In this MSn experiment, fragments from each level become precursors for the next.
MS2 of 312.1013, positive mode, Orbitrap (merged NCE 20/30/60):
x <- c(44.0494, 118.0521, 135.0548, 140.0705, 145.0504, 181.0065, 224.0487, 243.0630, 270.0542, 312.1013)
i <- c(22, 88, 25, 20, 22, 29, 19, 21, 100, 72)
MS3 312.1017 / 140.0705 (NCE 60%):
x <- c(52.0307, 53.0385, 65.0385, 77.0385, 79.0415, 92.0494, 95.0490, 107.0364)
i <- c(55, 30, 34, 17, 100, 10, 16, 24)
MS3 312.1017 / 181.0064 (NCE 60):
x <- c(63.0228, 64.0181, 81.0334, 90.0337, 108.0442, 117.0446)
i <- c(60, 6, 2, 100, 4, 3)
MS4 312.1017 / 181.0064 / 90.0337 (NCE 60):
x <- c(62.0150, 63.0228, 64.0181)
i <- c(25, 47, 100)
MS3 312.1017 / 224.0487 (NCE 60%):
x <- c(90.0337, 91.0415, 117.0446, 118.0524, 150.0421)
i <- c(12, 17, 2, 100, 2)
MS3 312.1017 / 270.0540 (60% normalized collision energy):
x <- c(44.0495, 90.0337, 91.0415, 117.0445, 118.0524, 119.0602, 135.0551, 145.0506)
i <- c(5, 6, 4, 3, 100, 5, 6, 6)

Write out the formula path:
C13H18N3O4S+, minus C6H13NO2 gives C7H5N2O2S+
C13H18N3O4S+, minus C4H8O2 gives C9H10N3O2S+
C13H18N3O4S+, minus C3H6 gives C10H12N3O4S+
Adduct: [M+H]+
Formula: C13H17N3O4S
Smiles: CC(NS(=O)(=O)c1ccc2c(cnn2C(C)C)c1)C(=O)O
